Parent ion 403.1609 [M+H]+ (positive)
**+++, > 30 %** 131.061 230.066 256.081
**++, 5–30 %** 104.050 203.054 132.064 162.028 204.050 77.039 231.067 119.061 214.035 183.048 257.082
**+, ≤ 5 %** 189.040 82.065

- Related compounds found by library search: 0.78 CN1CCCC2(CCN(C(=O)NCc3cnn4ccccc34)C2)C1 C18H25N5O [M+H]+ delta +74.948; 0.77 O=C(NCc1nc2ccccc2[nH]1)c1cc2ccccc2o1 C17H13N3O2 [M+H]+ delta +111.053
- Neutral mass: 402.1528
- Formula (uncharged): C18H17F3N8
- Assigned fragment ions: 256.081 C10H9F3N5+, 230.066 C8H7F3N5+, 204.050 C6H5F3N5+, 131.061 C8H7N2+, 77.039 C6H5+
- Compound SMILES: FC(F)(F)c1cc(N2CCN(Cc3nc4ccccc4[nH]3)CC2)n2ncnc2n1
- Instrument: Bruker timsTOF Pro 2
- Collision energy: 60 eV
- Collision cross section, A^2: 199.7
